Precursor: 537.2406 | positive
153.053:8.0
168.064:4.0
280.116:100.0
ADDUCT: [2M+Na]+
FORMULA: C12H19NO5
FRAGMENTS: 280.116 C12H19NNaO5+; 168.064 C8H10NO3+; 153.053 C6H10NaO3+
RDBE: 4
SMILES: CC1(C(=O)N2CCCC(O)(C(=O)O)C2)CCCO1
INSTRUMENT: Bruker timsTOF Pro 2
COLLISION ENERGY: 40 eV
CCS: 216.0
